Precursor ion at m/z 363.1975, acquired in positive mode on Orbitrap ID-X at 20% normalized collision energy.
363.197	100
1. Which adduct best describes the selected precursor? [M+H]+
2. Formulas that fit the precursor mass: C12H21F3N10 (-0.1 ppm), C22H23FN4 (-1.2 ppm), C11H28F2N6O3S (-2.6 ppm), C19H32F2S2 (-3.1 ppm); 25 CHNOPSFCl formulas within 5 ppm
3. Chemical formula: C22H23FN4
4. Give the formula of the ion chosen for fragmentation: C22H24FN4+
5. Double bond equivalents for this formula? 13
